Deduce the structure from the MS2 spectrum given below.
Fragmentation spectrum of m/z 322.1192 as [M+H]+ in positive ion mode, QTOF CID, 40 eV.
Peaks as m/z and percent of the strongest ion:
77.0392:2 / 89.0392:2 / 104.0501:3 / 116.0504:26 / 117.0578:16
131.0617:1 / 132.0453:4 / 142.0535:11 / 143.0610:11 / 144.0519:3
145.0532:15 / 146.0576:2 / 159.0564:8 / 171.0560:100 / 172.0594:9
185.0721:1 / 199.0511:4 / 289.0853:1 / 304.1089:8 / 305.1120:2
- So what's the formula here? C18H15N3O3
- Moieties: amide; methoxy; benzene ring
- Connectivity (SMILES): COc1ccccc1NC(=O)c1nn(-c2ccccc2)ccc1=O
